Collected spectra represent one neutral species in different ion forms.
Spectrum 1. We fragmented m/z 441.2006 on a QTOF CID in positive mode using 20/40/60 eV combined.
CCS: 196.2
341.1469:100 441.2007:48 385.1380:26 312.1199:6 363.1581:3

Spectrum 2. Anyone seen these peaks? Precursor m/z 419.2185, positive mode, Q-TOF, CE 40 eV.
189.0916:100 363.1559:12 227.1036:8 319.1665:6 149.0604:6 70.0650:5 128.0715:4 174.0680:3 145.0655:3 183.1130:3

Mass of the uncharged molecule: 418.2114 from 441.2006 as [M+Na]+; 418.2112 from 419.2185 as [M+H]+.
Q: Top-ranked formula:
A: C22H30N2O6
Q: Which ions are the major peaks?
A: from the [M+H]+ precursor, 363.1559 C18H23N2O6+; 319.1665 C17H23N2O4+; 227.1036 C10H15N2O4+; 189.0916 C12H13O2+; 149.0604 C9H9O2+
Q: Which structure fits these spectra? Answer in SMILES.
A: CC(C)(C)OC(=O)N1CC(OCC(=O)N2CCCC2c2cccc3c2OCCO3)C1
Q: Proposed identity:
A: tert-butyl 3-{2-[2-(2,3-dihydro-1,4-benzodioxin-5-yl)pyrrolidin-1-yl]-2-oxoethoxy}azetidine-1-carboxylate
